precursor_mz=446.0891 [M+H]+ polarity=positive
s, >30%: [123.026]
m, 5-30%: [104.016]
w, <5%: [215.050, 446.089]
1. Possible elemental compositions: C22H20FNO4S2 (+0.1 ppm), C13H18ClF2N5O8 (+1.4 ppm), C17H16Cl2F3N7 (+4.9 ppm); 155 CHNOPSFCl formulas within 5 ppm
2. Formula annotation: C22H20FNO4S2
3. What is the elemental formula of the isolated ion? C22H21FNO4S2+
4. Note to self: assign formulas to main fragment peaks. 123.026 C7H7S+; 104.016 C3H6NOS+
5. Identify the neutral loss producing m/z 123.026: C15H14FNO4S
6. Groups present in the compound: amide; sulfone; benzene ring; thiophene; aryl fluoride
7. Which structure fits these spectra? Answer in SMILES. O=C(c1cccc(Oc2ccc(F)cc2)c1)N1CCC(c2cccs2)S(=O)(=O)CC1
8. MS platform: Orbitrap ID-X
9. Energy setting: NCE 15%
